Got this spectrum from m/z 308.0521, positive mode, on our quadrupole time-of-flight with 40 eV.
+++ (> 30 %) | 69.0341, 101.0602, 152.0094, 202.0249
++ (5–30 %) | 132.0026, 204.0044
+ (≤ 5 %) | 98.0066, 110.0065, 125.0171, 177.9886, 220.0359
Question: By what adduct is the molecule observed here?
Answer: [M+H]+
Question: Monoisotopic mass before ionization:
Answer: 307.0438
Question: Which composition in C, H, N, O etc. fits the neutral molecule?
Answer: C10H11F2N3O4S
Question: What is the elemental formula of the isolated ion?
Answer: C10H12F2N3O4S+
Question: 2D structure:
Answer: COC(=O)C1CCC(C(=O)Nc2nnc(C(F)F)s2)O1
